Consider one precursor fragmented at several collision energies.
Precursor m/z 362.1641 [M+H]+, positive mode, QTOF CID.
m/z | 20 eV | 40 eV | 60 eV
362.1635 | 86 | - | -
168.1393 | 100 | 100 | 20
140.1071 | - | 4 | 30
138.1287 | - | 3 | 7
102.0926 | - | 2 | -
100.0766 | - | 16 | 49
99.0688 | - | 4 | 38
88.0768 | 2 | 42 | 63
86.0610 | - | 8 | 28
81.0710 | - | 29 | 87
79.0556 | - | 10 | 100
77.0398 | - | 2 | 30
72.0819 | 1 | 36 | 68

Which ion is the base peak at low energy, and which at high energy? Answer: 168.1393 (C10H18NO+) and 79.0556 (C6H7+), respectively.
Fragments: 168.1393 C10H18NO+; 140.1071 C8H14NO+; 100.0766 C5H10NO+; 99.0688 C5H9NO+; 88.0768 C4H10NO+; 86.0610 C4H8NO+; 81.0710 C6H9+; 79.0556 C6H7+
Formula: C19H24ClN3O2
Name: N-(3-chloro-4-cyanophenyl)-3-(6-cyclobutyl-1,4-oxazepan-4-yl)propanamide
Smiles: N#Cc1ccc(NC(=O)CCN2CCOCC(C3CCC3)C2)cc1Cl
